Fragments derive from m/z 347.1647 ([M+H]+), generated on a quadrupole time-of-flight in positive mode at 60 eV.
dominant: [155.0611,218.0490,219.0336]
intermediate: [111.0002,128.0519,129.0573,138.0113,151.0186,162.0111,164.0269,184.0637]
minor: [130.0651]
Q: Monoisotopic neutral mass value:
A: 346.1560
Q: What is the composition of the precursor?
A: C18H24ClN4O+
Q: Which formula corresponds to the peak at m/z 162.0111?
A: C9H5ClN+
Q: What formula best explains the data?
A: C18H23ClN4O
Q: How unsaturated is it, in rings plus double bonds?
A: 9
Q: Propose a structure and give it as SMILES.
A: Cc1cn(-c2ccccc2Cl)nc1C(=O)N1CCNC(C(C)C)C1
